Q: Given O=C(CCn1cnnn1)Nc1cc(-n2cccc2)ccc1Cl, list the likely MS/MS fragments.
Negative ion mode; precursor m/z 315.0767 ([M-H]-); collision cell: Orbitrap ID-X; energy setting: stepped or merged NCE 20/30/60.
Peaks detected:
- S [over 30%]: 69.0201 [CHN4-] / 191.0373 [C10H8ClN2-]
- M [5 to 30%]: 315.0766 [C14H12ClN6O-] / 155.0606 [C10H7N2-]
- W [up to 5%]: 287.0701 / 42.0093
